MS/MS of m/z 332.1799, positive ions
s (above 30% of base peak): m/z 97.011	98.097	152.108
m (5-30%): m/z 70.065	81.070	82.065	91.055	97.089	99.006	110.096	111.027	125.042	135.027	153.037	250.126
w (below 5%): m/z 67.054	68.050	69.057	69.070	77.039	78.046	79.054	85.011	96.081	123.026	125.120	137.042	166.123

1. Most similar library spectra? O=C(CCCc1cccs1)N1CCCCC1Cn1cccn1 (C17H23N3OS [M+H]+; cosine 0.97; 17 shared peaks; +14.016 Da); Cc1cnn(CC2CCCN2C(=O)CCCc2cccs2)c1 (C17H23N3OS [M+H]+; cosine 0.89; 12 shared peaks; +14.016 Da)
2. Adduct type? [M+H]+
3. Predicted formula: C18H25N3OS
4. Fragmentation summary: 152.108 C9H14NO+; 98.097 C6H12N+; 97.011 C5H5S+
5. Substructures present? amide, piperidine, thiophene, pyrazole
6. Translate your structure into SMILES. Cc1cnn(CC2CCCCN2C(=O)CCCc2cccs2)c1
7. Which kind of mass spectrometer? Bruker timsTOF Pro 2
8. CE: 60 eV
9. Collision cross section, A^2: 176.5
